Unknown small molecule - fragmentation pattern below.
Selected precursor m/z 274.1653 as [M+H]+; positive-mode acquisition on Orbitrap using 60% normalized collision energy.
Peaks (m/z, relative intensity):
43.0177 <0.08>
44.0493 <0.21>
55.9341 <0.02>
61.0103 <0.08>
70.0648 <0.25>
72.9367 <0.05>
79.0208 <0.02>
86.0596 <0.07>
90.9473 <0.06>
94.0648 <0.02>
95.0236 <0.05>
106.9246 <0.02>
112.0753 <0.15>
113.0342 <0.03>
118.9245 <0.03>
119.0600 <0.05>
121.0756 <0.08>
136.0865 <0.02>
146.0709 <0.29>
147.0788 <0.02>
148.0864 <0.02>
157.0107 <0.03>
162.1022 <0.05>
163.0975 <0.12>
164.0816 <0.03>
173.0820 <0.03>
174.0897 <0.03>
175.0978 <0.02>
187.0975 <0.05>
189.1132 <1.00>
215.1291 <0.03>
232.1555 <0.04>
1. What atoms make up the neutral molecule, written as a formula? C14H19N5O
2. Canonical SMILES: CC(=O)N1CCN(c2ncnc3[nH]c(C)c(C)c23)CC1
